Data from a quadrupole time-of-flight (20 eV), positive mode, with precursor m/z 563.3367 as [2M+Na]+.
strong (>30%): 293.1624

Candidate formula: C17H22N2O. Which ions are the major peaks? 293.1624 C17H22N2NaO+.
